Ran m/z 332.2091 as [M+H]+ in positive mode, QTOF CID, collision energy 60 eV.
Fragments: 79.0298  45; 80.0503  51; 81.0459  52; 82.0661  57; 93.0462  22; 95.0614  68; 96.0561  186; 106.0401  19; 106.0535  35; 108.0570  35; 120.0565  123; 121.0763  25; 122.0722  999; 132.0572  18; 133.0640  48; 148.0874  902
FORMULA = C17H25N5O2
RDBE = 8
GROUPS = amide, tertiary amine, aniline nitrogen, piperazine, morpholine
SMILES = O=C(CN1CCN(c2cccnn2)CC1)N1CCOCC1C1CC1
